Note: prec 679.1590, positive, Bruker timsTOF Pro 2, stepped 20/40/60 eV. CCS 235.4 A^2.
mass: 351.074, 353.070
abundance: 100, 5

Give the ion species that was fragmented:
[2M+Na]+
Give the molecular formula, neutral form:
C15H15F3N2OS
